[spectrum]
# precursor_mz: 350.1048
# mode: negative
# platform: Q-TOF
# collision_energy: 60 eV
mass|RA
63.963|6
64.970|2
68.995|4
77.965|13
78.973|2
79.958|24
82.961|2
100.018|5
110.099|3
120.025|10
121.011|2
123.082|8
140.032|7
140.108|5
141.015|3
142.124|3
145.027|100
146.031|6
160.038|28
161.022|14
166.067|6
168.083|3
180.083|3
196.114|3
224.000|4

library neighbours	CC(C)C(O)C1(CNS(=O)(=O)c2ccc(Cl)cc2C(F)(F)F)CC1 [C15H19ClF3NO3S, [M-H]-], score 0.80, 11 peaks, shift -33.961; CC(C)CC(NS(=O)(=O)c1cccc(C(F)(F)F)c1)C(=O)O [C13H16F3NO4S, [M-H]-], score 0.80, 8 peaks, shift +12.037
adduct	[M-H]-
candidate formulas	C21H13N5O (+0.2 ppm), C15H20F3NO3S (+1.4 ppm), C12H19ClF5N3O (-4.6 ppm), C13H20ClF2N5S (+7.1 ppm); 83 CHNOPSFCl formulas within 10 ppm
formula	C15H20F3NO3S
precursor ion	C15H19F3NO3S-
smiles	O=S(=O)(NC1CCCCCC1CO)c1ccccc1C(F)(F)F
